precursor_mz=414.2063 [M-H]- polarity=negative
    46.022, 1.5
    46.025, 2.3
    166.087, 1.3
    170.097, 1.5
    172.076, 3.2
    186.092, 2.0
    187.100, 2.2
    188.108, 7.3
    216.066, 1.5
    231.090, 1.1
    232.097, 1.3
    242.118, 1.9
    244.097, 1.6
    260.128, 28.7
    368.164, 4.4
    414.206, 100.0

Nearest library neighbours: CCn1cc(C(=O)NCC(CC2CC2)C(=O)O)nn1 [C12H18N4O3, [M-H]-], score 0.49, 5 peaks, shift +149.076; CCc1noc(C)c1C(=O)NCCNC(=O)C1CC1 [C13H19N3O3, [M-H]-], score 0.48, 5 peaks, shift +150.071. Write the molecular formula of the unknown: C27H29NO3. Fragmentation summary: 368.164 C25H22NO2-; 260.128 C15H18NO3-; 188.108 C12H14NO-. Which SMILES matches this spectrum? CCOC(=O)C1=C(C)NC2=C(C(=O)CC(C)(C)C2)C1c1ccc(-c2ccccc2)cc1. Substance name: ITD-1. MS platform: Orbitrap ID-X. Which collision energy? merged NCE 20/45/60.
